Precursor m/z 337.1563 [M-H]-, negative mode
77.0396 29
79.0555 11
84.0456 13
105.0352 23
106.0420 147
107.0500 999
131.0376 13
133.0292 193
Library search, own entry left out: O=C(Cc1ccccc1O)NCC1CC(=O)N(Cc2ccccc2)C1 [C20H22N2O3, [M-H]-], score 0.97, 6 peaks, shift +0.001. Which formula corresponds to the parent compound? C20H22N2O3. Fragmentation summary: 133.0292 C8H5O2-; 107.0500 C7H7O-; 106.0420 C7H6O-. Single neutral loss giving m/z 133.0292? C12H16N2O. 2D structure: O=C(Cc1ccccc1O)NCc1ccccc1CN1CCCC1=O. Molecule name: 2-(2-hydroxyphenyl)-N-({2-[(2-oxopyrrolidin-1-yl)methyl]phenyl}methyl)acetamide. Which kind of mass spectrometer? Bruker timsTOF Pro 2. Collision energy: 60 eV. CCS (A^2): 256.7.
